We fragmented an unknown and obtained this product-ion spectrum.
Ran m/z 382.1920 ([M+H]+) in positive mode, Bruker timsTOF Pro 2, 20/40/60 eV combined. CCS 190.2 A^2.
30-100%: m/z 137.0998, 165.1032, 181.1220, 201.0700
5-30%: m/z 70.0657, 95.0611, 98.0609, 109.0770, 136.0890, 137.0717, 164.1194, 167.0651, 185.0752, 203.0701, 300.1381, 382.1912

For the [M+H]+ case the neutral comes to 382.1920 - 1.0073 = 381.1847 Da.
60 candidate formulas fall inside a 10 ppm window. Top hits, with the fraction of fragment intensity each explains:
C14H28FN5O4S +0.3 ppm, 98%
C15H32N3O4PS -1.0 ppm, 98%
C17H27N5O3S +3.3 ppm, 100%
C12H28ClN9OS +5.6 ppm, 100%
C11H28N9O2PS +6.0 ppm, 100%
Equal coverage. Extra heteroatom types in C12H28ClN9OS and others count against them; C17H27N5O3S stands (+3.3 ppm, RDBE 7).
Working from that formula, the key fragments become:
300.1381 C13H22N3O3S+, loss of C4H6N2
185.0752 C8H13N2OS+, loss of C9H15N3O2
165.1032 C9H13N2O+, loss of C8H15N3O2S
95.0611 C5H7N2+, loss of C12H21N3O3S
70.0657 C4H8N+, loss of C13H20N4O3S
Q: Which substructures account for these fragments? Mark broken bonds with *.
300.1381 *C1OCCCC1NS(=O)(=O)c1c(CC)nn(C)c1CC
165.1032 *C1CCCOC1c1cnn(C)c1
95.0611 *C(*)c1cnn(C)c1
The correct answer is 3,5-diethyl-1-methyl-N-[(2R,3S)-2-(1-methyl-1H-pyrazol-4-yl)oxan-3-yl]-1H-pyrazole-4-sulfonamide, C17H27N5O3S, SMILES CCc1nn(C)c(CC)c1S(=O)(=O)NC1CCCOC1c1cnn(C)c1.
Chiral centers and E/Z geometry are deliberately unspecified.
